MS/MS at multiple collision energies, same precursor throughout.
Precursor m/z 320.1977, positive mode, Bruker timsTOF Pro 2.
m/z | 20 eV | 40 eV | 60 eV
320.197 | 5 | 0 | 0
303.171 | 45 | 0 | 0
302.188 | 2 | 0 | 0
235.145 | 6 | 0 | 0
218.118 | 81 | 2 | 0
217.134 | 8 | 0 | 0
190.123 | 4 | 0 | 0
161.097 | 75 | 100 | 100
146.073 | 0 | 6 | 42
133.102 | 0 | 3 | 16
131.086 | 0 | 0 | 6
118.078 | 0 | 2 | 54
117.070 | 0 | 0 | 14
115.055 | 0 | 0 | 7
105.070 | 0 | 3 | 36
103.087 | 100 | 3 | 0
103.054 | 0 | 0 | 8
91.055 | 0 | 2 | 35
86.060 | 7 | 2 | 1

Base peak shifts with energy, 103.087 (C4H11N2O+) first, then 161.097 (C11H13O+) at the top of the ramp.
{"adduct": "[M+H]+", "fragments": "303.171 C17H23N2O3+, 218.118 C13H16NO2+, 161.097 C11H13O+, 133.102 C10H13+, 118.078 C9H10+, 117.070 C9H9+, 103.087 C4H11N2O+", "formula": "C17H25N3O3", "smiles": "c1cc(C(=O)NCC(=O)NC(C)CC(N)=O)ccc1C(C)(C)C"}
